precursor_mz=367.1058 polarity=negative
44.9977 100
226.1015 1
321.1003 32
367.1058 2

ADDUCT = [M+HCOO]-
CANDIDATE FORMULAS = C12H17F3N4OS (+0.2 ppm), C13H23Cl2F3O (-0.6 ppm), C14H23FO3S2 (+1.0 ppm), C8H21Cl2FN6O2 (-3.4 ppm), C9H15F5N4O3 (+3.6 ppm); 30 CHNOPSFCl formulas within 5 ppm
FORMULA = C12H17F3N4OS
NEUTRAL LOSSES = CH2O2 (formic acid from the adduct) to 321.1003
RDBE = 5
SMILES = CCCNC(=O)C1CCCN(c2nc(C(F)(F)F)ns2)C1
INSTRUMENT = Orbitrap ID-X
COLLISION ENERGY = NCE 15
